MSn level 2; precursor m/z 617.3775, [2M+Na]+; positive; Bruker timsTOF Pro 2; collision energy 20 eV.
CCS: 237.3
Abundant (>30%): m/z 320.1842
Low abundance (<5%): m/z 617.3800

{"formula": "C16H27NO4", "rdbe": "4"}
